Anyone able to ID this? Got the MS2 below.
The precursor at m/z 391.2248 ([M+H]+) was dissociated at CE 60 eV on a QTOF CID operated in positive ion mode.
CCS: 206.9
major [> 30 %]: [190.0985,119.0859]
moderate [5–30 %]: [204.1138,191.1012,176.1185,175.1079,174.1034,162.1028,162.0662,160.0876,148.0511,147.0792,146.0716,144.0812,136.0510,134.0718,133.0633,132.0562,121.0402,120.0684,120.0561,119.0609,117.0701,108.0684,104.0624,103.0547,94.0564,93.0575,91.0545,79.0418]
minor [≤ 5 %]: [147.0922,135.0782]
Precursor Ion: C22H27N6O+
Fragments: 190.0985 C10H12N3O+, 174.1034 C10H12N3+, 119.0859 C9H11+
Diagnostic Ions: 91.0545 = benzyl/tropylium
Formula: C22H26N6O
Groups: amide; aniline nitrogen; benzene ring; pyridine; pyrrolidine
Smiles: CCc1ccc(Cn2nnc(C(=O)Nc3cnccc3N3CCCC3)c2C)cc1
